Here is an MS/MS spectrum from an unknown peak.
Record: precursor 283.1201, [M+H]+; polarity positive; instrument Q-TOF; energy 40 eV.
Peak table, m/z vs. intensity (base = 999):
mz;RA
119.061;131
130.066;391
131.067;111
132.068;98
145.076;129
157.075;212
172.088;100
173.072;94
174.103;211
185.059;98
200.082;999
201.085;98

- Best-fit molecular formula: C15H14N4O2
- What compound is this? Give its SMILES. Cc1cnn(-c2ccccc2)c1NC(=O)Cc1ccon1
